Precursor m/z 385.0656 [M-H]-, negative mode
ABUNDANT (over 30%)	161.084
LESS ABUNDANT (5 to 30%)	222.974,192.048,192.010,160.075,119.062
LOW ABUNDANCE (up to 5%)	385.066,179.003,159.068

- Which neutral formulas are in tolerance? C12H10ClF3N10 (-0.5 ppm), C14H15F5N2O3S (+1.4 ppm), C17H15ClN6OS (+3.2 ppm), C11H17Cl2F5N4O (+7.6 ppm), C11H20ClFN6O2S2 (-8.5 ppm); 202 CHNOPSFCl formulas within 10 ppm
- Top-ranked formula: C17H15ClN6OS
- Any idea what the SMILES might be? Cc1nc2nc(SCc3nc4ccc(Cl)cc4c(=O)[nH]3)nn2c(C)c1C
- Which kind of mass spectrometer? Bruker timsTOF Pro 2
- Collision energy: 40 eV
- Collision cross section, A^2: 190.7
